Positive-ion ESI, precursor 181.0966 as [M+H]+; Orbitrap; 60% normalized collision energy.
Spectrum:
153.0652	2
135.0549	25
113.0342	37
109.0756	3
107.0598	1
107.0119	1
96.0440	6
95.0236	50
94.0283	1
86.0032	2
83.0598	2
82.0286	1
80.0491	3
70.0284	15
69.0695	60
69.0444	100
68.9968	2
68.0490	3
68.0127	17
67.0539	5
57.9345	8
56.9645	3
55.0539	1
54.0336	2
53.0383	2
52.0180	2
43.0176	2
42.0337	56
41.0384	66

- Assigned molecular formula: C9H12N2O2
- Functional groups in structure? carboxylic acid, pyrazole
- Assigned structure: O=C(O)c1cnn(C2CCCC2)c1
